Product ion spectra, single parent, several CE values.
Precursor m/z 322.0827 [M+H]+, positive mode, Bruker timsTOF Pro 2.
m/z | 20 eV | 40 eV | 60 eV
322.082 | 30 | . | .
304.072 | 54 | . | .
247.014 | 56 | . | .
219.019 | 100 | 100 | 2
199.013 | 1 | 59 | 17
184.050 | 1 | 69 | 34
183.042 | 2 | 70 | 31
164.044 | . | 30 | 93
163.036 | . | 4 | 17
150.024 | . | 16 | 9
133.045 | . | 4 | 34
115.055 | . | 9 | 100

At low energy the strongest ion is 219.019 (C10H7ClF3+), but at high energy 115.055 (C9H7+) outgrows it.
Question: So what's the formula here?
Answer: C14H15ClF3NO2
Question: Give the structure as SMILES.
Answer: CC(O)CNC(=O)C1(c2cc(C(F)(F)F)ccc2Cl)CC1
